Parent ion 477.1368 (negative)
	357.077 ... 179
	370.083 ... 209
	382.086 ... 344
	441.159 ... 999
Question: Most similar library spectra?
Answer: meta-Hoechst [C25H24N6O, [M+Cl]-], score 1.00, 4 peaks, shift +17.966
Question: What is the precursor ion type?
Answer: [M+Cl]-
Question: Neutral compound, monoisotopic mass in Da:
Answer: 442.1673
Question: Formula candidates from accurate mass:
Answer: C25H23ClN6 (+0.3 ppm), C22H23F5N2O2 (-1.3 ppm), C25H25F3N2S (-3.7 ppm), C13H25F2N8O5P (+4.6 ppm); 110 CHNOPSFCl formulas within 5 ppm
Question: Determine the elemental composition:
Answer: C25H23ClN6
Question: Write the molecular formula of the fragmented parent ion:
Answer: C25H23Cl2N6-
Question: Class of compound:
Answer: Organoheterocyclic compounds > Benzimidazoles > Phenylbenzimidazoles
Question: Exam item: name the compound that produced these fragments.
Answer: 2'-(4-Chlorophenyl)-6-(4-methylpiperazin-1-yl)-1H,3'H-2,5'-bibenzimidazole
Question: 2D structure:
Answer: CN1CCN(c2ccc3nc(-c4ccc5nc(-c6ccc(Cl)cc6)[nH]c5c4)[nH]c3c2)CC1
Question: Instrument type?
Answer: Orbitrap ID-X
Question: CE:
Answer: stepped or merged NCE 15/20/60
